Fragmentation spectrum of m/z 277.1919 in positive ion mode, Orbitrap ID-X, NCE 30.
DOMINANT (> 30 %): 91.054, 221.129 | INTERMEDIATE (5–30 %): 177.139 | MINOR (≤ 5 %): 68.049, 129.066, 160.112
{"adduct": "[M+H]+", "neutral_mass": "276.1838", "precursor_ion": "C16H25N2O2+", "fragments": "221.129 C12H17N2O2+; 177.139 C11H17N2+; 91.054 C7H7+", "neutral_losses": "C4H8 (butene) to 221.129; C5H8O2 (C5H8O2 (Boc group as isobutene + CO2)) to 177.139", "diagnostic_ions": "91.054 = benzyl/tropylium", "formula": "C16H24N2O2", "rdbe": "6", "groups": "tertiary amine; carbamate; benzene ring; pyrrolidine", "smiles": "CC(C)(C)OC(=O)NC1CCN(Cc2ccccc2)C1"}
